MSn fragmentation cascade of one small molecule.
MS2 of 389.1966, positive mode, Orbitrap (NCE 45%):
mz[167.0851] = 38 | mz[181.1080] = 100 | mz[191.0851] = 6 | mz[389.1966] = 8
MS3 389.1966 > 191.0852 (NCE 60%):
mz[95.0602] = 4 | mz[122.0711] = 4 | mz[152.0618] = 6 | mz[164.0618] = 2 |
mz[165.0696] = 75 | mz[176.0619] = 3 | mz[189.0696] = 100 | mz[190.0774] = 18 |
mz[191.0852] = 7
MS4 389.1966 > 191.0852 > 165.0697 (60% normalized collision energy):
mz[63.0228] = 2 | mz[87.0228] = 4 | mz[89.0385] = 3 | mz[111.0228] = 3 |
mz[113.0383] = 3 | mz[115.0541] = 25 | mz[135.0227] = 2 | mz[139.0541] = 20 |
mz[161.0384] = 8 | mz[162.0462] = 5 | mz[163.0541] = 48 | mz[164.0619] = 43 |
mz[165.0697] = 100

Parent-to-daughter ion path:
C23H25N4O2+ -(C8H14N4O2)-> C15H11+ -(C2H2)-> C13H9+
So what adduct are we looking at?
[M+H]+
Assigned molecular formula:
C23H24N4O2
Compound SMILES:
O=C(CC(c1ccccc1)c1ccccc1)Nc1cc(N2CCOCC2)ncn1
